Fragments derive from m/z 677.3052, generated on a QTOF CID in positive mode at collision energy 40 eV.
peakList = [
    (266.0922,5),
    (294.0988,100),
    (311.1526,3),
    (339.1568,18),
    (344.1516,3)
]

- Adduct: [2M+H]+
- What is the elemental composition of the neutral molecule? C17H18N6O2
- Main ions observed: 339.1568 C17H19N6O2+, 294.0988 C15H12N5O2+
- Unsaturation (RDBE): 12
- SMILES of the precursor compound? c12ncc(C(=O)Nc3cc(C(=O)NCC)ccc3C)cc1nnn2C
